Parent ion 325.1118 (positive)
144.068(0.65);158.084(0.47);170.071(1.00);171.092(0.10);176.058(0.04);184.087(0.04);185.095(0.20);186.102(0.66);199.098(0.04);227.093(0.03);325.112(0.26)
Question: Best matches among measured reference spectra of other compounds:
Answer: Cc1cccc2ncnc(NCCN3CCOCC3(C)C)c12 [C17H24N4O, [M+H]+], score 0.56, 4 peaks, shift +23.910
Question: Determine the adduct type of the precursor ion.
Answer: [M+H]+
Question: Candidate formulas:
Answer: C17H16N4OS (+0.1 ppm), C9H18ClFN8S (-0.8 ppm), C8H16F4N4O5 (-3.6 ppm), C11H19Cl2FN6 (+4.0 ppm), C14H22F2O2S2 (+4.9 ppm); 32 CHNOPSFCl formulas within 5 ppm
Question: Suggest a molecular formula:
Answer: C17H16N4OS
Question: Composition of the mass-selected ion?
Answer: C17H17N4OS+
Question: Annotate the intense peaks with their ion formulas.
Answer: 186.102 C11H12N3+; 185.095 C11H11N3+; 170.071 C10H8N3+; 158.084 C10H10N2+; 144.068 C9H8N2+
Question: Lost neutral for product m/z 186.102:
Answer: C6H5NOS
Question: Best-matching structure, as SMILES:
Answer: CC(=NNC(=O)Cc1cccs1)c1ccc(-n2ccnc2)cc1
Question: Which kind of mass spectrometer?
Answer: Orbitrap ID-X
Question: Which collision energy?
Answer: NCE 45%
